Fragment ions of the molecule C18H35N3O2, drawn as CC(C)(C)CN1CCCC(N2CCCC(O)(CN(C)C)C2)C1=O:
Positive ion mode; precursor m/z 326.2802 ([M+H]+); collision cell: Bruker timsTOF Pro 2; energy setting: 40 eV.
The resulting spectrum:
MAJOR, >30%: 263.213
MODERATE, 5-30%: 94.065, 98.097, 140.144, 281.221, 326.278
MINOR, <5%: 96.081, 138.128, 142.160, 148.114, 164.108, 211.181
CCS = 178.1
